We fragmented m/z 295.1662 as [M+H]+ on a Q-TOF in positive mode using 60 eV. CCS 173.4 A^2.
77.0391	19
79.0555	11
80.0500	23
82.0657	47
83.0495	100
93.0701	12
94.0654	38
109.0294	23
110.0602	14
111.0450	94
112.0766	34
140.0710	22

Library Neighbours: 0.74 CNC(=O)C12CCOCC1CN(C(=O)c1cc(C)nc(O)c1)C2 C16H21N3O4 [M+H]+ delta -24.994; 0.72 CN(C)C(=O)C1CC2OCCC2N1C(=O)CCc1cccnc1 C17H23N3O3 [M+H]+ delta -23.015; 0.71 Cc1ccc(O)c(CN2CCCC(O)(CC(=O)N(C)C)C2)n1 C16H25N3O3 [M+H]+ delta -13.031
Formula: C15H22N2O4
Precursor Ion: C15H23N2O4+
Fragments: 111.0450 C6H7O2+, 83.0495 C5H7O+, 82.0657 C5H8N+
Smiles: O=C(NC1CC2(CCC2)C1)N1CC2COCC2(C(=O)O)C1
Name: rac-(3aR,6aR)-5-({spiro[3.3]heptan-2-yl}carbamoyl)-hexahydro-1H-furo[3,4-c]pyrrole-3a-carboxylic acid
